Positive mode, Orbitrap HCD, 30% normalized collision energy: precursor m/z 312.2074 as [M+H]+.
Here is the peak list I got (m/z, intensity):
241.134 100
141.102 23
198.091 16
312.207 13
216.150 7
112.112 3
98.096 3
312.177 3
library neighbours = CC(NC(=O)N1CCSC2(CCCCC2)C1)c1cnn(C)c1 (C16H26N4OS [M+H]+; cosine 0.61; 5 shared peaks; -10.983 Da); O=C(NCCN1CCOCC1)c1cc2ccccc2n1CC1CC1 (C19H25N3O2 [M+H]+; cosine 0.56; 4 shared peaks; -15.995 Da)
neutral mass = 311.1998
candidate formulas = C19H25N3O (+1.2 ppm), C9H26FN9S (-4.7 ppm), C18H30ClNO (-4.7 ppm); 8 CHNOPSFCl formulas within 5 ppm
formula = C19H25N3O
fragments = 241.134 C15H17N2O+; 216.150 C13H18N3+; 198.091 C13H12NO+; 141.102 C7H13N2O+; 98.096 C6H12N+
neutral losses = C4H9N (pyrrolidine) to 241.134
smiles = c1(-c2cc(C(=O)NCCN3CCCC3)n(CC)c2)ccccc1
name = 1-ETHYL-4-PHENYL-N-[2-(PYRROLIDIN-1-YL)ETHYL]-1H-PYRROLE-2-CARBOXAMIDE
